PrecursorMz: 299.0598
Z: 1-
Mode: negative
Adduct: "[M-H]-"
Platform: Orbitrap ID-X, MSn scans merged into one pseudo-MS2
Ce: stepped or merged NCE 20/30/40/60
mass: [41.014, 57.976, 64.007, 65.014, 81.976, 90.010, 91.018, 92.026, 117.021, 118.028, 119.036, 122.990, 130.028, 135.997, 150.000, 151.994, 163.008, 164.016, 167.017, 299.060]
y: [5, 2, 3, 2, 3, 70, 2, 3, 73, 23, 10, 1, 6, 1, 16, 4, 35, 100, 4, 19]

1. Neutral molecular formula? C14H12N4O2S
2. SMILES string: COc1ccc(C(=O)CSc2ncnc3nc[nH]c23)cc1
